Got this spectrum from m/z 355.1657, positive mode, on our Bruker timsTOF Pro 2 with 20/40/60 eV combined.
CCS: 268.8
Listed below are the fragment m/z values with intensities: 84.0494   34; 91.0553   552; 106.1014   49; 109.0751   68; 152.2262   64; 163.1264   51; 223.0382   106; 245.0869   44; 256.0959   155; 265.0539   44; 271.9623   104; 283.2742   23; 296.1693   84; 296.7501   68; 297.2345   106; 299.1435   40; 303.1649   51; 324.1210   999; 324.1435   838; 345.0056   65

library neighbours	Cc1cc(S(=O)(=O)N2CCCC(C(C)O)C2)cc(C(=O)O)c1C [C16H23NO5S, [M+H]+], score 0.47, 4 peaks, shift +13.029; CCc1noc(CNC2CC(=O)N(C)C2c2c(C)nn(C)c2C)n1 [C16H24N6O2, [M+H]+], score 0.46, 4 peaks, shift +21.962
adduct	[M+H]+
formula	C20H22N2O4
fragments	265.0539 C16H9O4+, 245.0869 C17H11NO+, 91.0553 C7H7+
rdbe	11
name	2,5-dicyclopropyl-N-[4-methoxy-2-(methylcarbamoyl)phenyl]furan-3-carboxamide
smiles	CNC(=O)c1cc(OC)ccc1NC(=O)c1cc(C2CC2)oc1C1CC1
